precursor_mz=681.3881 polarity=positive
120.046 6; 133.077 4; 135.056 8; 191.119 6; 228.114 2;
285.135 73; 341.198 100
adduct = [2M+H]+
formula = C19H24N4O2
smiles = CNC(=O)c1ccc(NC(=O)c2cc(C3CC3)n(C(C)(C)C)n2)cc1
instrument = Bruker timsTOF Pro 2
collision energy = 40 eV
ccs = 272.3
